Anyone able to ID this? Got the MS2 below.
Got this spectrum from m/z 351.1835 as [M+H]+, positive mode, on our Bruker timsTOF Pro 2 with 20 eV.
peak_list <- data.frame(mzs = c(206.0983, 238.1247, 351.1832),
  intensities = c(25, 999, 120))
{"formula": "C17H23FN4O3", "rdbe": "8", "groups": "methoxy; tertiary amine; benzene ring; pyrrolidine; aryl fluoride", "name": "4-ethyl-3-[(2S,4S)-1-[2-(2-fluorophenoxy)ethyl]-4-methoxypyrrolidin-2-yl]-4,5-dihydro-1H-1,2,4-triazol-5-one", "smiles": "CCn1c(C2CC(OC)CN2CCOc2ccccc2F)n[nH]c1=O"}
